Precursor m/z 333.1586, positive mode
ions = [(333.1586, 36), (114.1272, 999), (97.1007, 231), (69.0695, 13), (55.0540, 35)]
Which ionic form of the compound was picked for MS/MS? [M+H]+. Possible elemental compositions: C16H20F4N2O (+0.4 ppm), C14H17FN8O (+1.2 ppm), C13H24N4O4S (-1.5 ppm), C13H27ClF2N2OS (+3.8 ppm), C12H27F2N2O2PS (+4.3 ppm); 24 CHNOPSFCl formulas within 5 ppm. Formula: C13H24N4O4S. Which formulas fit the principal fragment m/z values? 114.1272 C7H16N+; 97.1007 C7H13+; 55.0540 C4H7+. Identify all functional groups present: primary amine, sulfonamide, pyrimidine. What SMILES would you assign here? CC(C)CC(C)(CN)NS(=O)(=O)c1cn(C)c(=O)n(C)c1=O. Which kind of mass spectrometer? Orbitrap ID-X. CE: 20% (normalized).
